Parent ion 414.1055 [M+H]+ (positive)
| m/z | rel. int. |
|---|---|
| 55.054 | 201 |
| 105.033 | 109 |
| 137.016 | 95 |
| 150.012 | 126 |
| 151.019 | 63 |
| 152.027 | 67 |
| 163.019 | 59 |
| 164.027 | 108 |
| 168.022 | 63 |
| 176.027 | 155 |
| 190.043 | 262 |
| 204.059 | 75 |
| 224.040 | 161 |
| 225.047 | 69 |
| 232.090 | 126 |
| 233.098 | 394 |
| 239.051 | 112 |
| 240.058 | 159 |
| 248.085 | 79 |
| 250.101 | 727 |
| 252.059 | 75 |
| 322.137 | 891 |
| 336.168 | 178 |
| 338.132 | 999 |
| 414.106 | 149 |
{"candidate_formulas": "C19H19N5O2S2 (+0.5 ppm), C15H24FNO7S2 (+1.0 ppm), C14H11F4N9O2 (+2.5 ppm), C12H22ClFN7O2PS (+4.0 ppm); 105 CHNOPSFCl formulas within 5 ppm", "formula": "C19H19N5O2S2", "groups": "sulfone; benzene ring; thiophene; pyrimidine", "smiles": "O=S(=O)(c1ccccc1)c1nnn2c1nc(N1CCCCCC1)c1sccc12", "instrument": "Orbitrap ID-X", "collision_energy": "stepped or merged NCE 15/20/60"}
